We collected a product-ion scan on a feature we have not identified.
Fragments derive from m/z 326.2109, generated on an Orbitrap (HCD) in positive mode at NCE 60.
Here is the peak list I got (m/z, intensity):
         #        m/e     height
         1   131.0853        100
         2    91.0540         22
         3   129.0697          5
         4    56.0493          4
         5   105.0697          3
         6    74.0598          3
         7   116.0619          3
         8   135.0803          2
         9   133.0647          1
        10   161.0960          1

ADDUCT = [M+H]+
FORMULA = C21H27NO2
CLASS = Benzenoids / Tetralins
SMILES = CCc1ccccc1OCC(O)CNC1CCCc2ccccc21
